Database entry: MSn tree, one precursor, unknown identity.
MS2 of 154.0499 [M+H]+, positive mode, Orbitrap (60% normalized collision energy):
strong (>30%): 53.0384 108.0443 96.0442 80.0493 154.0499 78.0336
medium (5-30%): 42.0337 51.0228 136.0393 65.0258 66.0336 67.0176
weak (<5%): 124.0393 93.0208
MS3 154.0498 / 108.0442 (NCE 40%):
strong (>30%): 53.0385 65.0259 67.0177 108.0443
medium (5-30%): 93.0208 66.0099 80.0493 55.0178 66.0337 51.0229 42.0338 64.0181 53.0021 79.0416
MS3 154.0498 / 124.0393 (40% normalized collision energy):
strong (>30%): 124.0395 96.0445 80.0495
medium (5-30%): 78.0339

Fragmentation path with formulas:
C7H8NO3+, minus CH2O2 gives C6H6NO+
C7H8NO3+, minus CH2O gives C6H6NO2+
1. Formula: C7H7NO3
2. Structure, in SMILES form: Cn1cccc(C(=O)O)c1=O
